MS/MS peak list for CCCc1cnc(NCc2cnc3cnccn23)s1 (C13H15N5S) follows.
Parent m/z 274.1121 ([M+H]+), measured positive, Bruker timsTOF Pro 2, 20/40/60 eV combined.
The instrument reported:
> 132.056 100 C7H6N3+
> 120.056 11 C6H6N3+
> 155.065 10 C7H11N2S+
> 274.113 10 C13H16N5S+
> 179.064 6
> 79.030 5
> 105.045 3
> 150.026 3
